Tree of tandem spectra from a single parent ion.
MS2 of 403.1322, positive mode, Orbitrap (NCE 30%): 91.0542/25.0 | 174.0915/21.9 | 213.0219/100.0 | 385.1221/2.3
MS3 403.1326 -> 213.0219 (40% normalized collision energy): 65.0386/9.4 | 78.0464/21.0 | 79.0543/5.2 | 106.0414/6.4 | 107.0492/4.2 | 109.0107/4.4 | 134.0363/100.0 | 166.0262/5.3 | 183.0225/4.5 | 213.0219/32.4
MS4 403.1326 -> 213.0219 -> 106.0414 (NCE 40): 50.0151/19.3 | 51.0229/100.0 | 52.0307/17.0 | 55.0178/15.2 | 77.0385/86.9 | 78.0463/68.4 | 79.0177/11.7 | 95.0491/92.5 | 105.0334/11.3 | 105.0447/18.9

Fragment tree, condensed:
C20H23N2O5S+ -(C11H14N2O)-> C9H9O4S+ -(C2H3O3S)-> C7H6O+
1. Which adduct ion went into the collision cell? [M+H]+
2. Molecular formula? C20H22N2O5S
3. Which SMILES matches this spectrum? COc1ccc(S(C)(=O)=O)cc1C(=O)NC1CCN(Cc2ccccc2)C1=O
